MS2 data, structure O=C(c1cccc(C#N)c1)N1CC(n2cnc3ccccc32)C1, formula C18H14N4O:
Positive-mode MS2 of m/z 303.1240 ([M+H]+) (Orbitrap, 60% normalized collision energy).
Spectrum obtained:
# m/z,RA
120.044,6
130.029,100
130.039,18
145.076,6
